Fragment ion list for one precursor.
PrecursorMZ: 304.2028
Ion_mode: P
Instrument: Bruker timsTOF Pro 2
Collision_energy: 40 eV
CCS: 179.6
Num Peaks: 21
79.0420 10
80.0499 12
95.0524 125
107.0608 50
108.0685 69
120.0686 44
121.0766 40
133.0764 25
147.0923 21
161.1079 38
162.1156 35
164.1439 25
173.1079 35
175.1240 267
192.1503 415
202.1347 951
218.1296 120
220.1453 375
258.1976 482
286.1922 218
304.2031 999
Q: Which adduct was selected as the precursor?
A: [M+H]+
Q: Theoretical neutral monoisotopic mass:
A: 303.1947
Q: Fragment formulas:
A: 286.1922 C17H24N3O+; 258.1976 C16H24N3+; 220.1453 C12H18N3O+; 218.1296 C12H16N3O+; 202.1347 C12H16N3+; 192.1503 C11H18N3+; 175.1240 C11H15N2+; 108.0685 C6H8N2+
Q: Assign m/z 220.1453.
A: C12H18N3O+
Q: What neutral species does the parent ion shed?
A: H2O (water) to 286.1922
Q: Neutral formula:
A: C17H25N3O2
Q: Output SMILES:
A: O=C(NCC1CCN(c2ccncc2)CC1)C1(O)CCCC1
